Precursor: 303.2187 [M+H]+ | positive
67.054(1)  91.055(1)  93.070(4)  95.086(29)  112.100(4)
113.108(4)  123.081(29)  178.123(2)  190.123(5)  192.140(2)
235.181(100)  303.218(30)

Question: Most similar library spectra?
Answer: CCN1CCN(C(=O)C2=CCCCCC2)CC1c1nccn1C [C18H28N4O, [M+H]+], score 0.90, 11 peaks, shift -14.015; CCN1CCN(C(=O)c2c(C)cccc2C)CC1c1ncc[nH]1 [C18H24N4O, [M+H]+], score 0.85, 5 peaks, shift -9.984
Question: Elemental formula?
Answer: C17H26N4O
Question: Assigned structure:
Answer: CCN1CCN(C(=O)C2=CCCCCC2)CC1c1ncc[nH]1
Question: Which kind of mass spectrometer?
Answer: Bruker timsTOF Pro 2
Question: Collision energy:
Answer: 20/40/60 eV combined
Question: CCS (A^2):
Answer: 174.6
